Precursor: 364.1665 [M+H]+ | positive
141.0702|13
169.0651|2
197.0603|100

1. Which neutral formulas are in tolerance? C16H24F3N3OS (0.0 ppm), C19H26NO4P (-2.0 ppm), C21H21N3O3 (+2.6 ppm), C11H19F2N9O3 (+3.7 ppm), C11H27F2N5O2S2 (+5.0 ppm); 69 CHNOPSFCl formulas within 10 ppm
2. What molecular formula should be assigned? C21H21N3O3
3. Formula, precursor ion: C21H22N3O3+
4. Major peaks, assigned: 197.0603 C13H9O2+; 141.0702 C11H9+
5. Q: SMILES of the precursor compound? Cc1noc(C2CCCN(C(=O)c3ccc(Oc4ccccc4)cc3)C2)n1
6. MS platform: Bruker timsTOF Pro 2
7. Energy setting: 40 eV
8. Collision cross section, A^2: 191.0
